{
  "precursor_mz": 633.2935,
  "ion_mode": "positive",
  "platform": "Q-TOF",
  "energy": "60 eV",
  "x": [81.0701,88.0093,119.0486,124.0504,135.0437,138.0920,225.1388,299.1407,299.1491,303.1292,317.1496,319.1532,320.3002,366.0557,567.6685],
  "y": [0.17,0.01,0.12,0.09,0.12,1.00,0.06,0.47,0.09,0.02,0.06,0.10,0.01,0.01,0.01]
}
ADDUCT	[2M+H]+
FORMULA	C17H20N2O4
FRAGMENTS	299.1407 C17H19N2O3+, 138.0920 C8H12NO+, 135.0437 C8H7O2+
SMILES	N(C(=O)Cc1ccc(C(=O)O)cc1)C(CC)c1c(C)noc1C
